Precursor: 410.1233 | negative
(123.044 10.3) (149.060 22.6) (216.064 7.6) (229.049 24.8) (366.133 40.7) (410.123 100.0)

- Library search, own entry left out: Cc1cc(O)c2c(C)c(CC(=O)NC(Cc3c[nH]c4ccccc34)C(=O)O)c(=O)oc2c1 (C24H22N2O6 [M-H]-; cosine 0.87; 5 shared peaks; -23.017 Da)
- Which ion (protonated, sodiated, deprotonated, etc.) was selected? [M-H]-
- Which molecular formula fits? C22H21NO7
- Which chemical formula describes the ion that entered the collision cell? C22H20NO7-
- Label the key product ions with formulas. 366.133 C21H20NO5-; 229.049 C13H9O4-; 149.060 C9H9O2-
- Is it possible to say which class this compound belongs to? Organic acids and derivatives > Carboxylic acids and derivatives > Amino acids, peptides, and analogues
- Which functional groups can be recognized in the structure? carboxylic acid, amide, phenol, benzene ring
- Write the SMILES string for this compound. Cc1cc(O)c2c(C)c(CC(=O)NC(Cc3ccc(O)cc3)C(=O)O)c(=O)oc2c1
- Molecule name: EiM07-29502
- Instrument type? Orbitrap ID-X
- Energy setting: NCE 20
